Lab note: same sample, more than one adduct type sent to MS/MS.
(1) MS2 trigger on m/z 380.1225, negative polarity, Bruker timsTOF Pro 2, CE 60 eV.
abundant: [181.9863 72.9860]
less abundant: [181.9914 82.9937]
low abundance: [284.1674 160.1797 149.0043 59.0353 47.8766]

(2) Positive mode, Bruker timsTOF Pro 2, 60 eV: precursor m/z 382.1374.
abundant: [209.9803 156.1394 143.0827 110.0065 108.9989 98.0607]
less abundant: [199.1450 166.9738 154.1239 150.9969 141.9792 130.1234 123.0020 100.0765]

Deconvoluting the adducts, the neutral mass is 381.1298 from 380.1225 as [M-H]-; 381.1301 from 382.1374 as [M+H]+.
What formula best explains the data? C16H23N5O2S2. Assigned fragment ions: from the [M+H]+ precursor, 209.9803 C7H4N3OS2+, 199.1450 C10H19N2O2+, 156.1394 C9H18NO+, 143.0827 C6H11N2O2+, 98.0607 C5H8NO+. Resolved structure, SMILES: O=C(NCC1CN(CC(C)C)CCO1)Nc1nnc(-c2ccsc2)s1.
